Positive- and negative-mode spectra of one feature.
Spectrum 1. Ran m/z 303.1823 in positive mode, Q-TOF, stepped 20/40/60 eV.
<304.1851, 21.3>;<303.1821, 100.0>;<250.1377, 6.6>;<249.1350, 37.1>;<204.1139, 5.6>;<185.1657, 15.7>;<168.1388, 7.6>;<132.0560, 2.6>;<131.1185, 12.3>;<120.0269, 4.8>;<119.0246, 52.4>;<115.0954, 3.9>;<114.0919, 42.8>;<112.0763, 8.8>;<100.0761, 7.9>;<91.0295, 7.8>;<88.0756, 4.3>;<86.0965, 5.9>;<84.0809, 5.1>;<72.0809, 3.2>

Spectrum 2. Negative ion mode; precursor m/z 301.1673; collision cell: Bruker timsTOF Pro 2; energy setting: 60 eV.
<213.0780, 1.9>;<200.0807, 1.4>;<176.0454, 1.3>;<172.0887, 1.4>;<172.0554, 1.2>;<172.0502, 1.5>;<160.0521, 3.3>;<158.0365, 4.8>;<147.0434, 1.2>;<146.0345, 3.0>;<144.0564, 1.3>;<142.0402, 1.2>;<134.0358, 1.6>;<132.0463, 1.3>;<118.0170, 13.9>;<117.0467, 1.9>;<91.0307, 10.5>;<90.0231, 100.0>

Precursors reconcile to 302.1750 from 303.1823 as [M+H]+; 302.1746 from 301.1673 as [M-H]-.
Question: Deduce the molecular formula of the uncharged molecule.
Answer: C16H22N4O2
Question: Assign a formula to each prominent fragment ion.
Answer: from the [M-H]- precursor, 160.0521 C8H6N3O-, 158.0365 C8H4N3O-, 118.0170 C6H2N2O-, 91.0307 C5H3N2-, 90.0231 C5H2N2-
Question: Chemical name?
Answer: 5-cyano-N-(cyclopropylmethyl)-N-[(4-methylmorpholin-2-yl)methyl]-1H-pyrrole-3-carboxamide
Question: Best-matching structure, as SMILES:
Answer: CN1CCOC(CN(CC2CC2)C(=O)c2c[nH]c(C#N)c2)C1
